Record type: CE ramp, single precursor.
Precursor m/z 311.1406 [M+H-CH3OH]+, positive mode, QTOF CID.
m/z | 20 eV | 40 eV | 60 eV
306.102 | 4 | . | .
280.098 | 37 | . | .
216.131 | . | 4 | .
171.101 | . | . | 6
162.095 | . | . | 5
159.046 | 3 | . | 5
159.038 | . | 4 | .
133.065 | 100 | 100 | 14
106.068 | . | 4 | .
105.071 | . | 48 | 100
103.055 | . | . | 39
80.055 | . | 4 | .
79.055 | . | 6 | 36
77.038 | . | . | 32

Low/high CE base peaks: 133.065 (C9H9O+) / 105.071 (C8H9+).
FORMULA: C19H22N2O4
SMILES: COc1ccc(C(NC(=O)C(C)NC(=O)c2ccoc2)C2CC2)cc1
NAME: N-[cyclopropyl(4-methoxyphenyl)methyl]-2-[(furan-3-yl)formamido]propanamide
